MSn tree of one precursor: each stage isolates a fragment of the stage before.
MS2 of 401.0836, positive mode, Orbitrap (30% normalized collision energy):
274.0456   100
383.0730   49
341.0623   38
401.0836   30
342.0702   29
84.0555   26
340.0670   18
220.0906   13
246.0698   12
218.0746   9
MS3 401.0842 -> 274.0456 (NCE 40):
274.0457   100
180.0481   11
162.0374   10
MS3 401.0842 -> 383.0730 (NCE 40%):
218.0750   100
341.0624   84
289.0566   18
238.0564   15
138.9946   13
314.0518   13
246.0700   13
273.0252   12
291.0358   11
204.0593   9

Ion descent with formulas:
C19H18ClN4O2S+ -(C4H5N3O2)-> C15H13ClNS+
C19H18ClN4O2S+ -(H2O)-> C19H16ClN4OS+
Adduct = [M+H]+
Formula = C19H17ClN4O2S
Smiles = Cc1sc2c(c1C)C(c1ccc(Cl)cc1)=NC(CC(=O)O)c1nnc(C)n1-2
